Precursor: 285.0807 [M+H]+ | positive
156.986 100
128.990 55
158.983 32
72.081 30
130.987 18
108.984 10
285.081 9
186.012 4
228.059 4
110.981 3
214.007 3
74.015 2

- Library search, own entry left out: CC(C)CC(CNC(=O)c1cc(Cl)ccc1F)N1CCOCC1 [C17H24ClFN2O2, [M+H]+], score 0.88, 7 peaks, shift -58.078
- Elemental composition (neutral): C13H14ClFN2O2
- Annotated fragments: 186.012 C8H6ClFNO+, 156.986 C7H3ClFO+, 128.990 C6H3ClF+, 108.984 C6H2Cl+, 72.081 C4H10N+
- Suggested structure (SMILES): CC1(C)CNC(=O)CN1C(=O)c1ccc(F)c(Cl)c1
- Which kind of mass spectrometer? Bruker timsTOF Pro 2
- Collision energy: stepped 20/40/60 eV
- Collision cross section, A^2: 163.0
